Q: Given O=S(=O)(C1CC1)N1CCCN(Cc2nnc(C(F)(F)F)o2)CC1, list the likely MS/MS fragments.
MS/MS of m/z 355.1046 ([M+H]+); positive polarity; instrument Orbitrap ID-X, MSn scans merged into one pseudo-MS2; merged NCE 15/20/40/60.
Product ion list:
mz,intensity,formula
217.101,999,C9H17N2O2S+
112.099,270,C6H12N2+
82.065,154,C5H8N+
111.092,148,C6H11N2+
57.057,107,C3H7N+
174.058,91,C7H12NO2S+
355.104,72,C12H18F3N4O3S+
58.065,68,C3H8N+
83.060,64,
44.049,64,C2H6N+
70.065,46,C4H8N+
56.049,44,C3H6N+
68.049,42,C4H6N+
83.073,41,C5H9N+
97.076,32,C5H9N2+
42.034,31,C2H4N+
